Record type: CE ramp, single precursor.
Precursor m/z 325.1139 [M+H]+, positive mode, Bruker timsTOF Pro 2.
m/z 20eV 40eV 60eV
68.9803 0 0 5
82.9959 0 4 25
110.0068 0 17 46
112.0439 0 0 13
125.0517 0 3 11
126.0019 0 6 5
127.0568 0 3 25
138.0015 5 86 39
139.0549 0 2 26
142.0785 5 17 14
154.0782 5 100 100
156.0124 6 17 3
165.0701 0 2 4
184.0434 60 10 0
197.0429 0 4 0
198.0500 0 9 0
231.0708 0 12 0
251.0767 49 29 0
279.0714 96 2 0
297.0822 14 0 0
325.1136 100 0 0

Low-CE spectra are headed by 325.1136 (C14H18FN4O2S+); high-CE spectra are headed by 154.0782 (C7H9FN3+).
{"formula": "C14H17FN4O2S", "smiles": "CCOC(=O)c1nc(CNc2ncnc(CC)c2F)sc1C"}
